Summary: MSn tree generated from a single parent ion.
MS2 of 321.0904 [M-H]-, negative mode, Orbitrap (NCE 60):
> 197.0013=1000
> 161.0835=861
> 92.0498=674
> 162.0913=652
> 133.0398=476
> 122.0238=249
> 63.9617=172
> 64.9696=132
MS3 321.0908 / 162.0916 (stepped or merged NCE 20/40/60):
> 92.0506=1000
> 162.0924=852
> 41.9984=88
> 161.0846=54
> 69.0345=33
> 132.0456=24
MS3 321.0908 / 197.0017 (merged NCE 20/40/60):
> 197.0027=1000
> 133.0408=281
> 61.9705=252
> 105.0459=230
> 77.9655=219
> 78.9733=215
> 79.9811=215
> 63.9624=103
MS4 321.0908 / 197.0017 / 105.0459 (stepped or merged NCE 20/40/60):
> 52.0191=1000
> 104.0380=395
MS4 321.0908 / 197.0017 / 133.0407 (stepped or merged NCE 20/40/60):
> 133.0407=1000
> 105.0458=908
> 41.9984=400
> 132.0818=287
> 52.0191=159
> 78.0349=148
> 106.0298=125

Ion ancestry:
C15H17N2O4S-, minus C5H5NO3S gives C10H12NO-
C15H17N2O4S-, minus C8H12O gives C7H5N2O3S-
Neutral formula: C15H18N2O4S
Molecular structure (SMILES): CCCC(=O)Nc1ccc(S(=O)(=O)NCc2ccco2)cc1
